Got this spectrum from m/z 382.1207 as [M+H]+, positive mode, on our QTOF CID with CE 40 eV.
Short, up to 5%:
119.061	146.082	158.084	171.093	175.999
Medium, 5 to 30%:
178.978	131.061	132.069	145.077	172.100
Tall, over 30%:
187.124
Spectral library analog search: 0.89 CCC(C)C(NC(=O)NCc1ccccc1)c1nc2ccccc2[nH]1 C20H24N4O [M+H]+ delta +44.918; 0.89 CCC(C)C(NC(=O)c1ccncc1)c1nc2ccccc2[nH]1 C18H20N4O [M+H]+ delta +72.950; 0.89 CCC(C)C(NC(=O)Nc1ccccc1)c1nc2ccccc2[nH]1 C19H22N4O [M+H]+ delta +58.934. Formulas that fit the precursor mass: C14H21ClF5NO3 (+1.1 ppm), C18H18F3N3OS (+3.0 ppm), C14H24ClF4NO2S (-4.8 ppm), C17H20FN3O4S (-6.4 ppm), C9H20Cl2F3N9 (-9.6 ppm); 135 CHNOPSFCl formulas within 10 ppm. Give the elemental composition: C18H18F3N3OS. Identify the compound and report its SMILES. CCC(C)C(NC(=O)c1cscc1C(F)(F)F)c1nc2ccccc2[nH]1.
